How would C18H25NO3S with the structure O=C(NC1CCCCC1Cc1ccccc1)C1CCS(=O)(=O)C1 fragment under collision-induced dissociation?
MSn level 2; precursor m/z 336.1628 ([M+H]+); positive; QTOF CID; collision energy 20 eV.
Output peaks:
strong (>30%): 336.164 [C18H26NO3S+] 164.038 [C5H10NO3S+] 91.055 [C7H7+] 173.133 [C13H17+]
medium (5-30%): 105.070 [C8H9+] 147.012 [C5H7O3S+] 95.086 [C7H11+] 81.070 [C6H9+]
CCS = 176.9
